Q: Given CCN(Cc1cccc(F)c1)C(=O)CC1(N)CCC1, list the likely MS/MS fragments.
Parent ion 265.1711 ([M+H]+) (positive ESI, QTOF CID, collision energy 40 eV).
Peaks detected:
# Ion m/z	Relative	label
70.0653	6	C4H8N+
83.0294	4
109.0453	100	C7H6F+
CCS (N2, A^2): 163.5
